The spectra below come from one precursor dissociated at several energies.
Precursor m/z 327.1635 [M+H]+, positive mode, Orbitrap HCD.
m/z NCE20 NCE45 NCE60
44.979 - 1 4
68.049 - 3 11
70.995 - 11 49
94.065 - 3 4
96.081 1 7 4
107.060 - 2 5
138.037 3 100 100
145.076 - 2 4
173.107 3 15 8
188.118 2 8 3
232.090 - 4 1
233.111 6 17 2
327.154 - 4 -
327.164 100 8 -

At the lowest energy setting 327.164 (C18H23N4S+) is the base peak; at the highest, 138.037 (C7H8NS+) is.
formula	C18H22N4S
smiles	c1ccc(N2CC3CCN(Cc4csc(C5CC5)n4)C3C2)nc1
name	2-{1-[(2-cyclopropyl-1,3-thiazol-4-yl)methyl]-octahydropyrrolo[2,3-c]pyrrol-5-yl}pyridine
